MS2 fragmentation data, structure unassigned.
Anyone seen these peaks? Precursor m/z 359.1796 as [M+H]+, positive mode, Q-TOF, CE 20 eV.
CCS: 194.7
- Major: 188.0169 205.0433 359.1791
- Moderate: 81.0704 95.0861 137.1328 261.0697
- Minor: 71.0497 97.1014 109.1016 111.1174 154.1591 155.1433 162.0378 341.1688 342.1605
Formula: C20H26N2O2S
Smiles: CCC(CC)C1CC(NC(=O)c2ccc(-c3cscn3)cc2)CCO1
